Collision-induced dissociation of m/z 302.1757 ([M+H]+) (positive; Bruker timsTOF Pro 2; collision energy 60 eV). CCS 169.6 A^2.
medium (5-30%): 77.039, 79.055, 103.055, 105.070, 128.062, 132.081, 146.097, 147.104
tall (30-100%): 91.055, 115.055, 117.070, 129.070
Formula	C18H23NO3
Smiles	CC(C)(c1ccccc1)C1(NC(=O)CC2COC(=O)C2)CC1
